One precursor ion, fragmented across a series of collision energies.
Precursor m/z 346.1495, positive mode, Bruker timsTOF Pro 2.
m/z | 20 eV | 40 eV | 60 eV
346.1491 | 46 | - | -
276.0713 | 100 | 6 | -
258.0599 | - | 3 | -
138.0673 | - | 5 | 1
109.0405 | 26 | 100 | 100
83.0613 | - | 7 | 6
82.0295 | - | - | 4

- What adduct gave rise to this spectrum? [M+H]+
- Which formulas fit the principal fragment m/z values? 276.0713 C9H9F3N5O2+
- What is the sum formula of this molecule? C14H18F3N5O2
- Translate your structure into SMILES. n1oc(C(F)(F)F)nc1CNC(=O)c1cnn(C(CC)CC)c1C
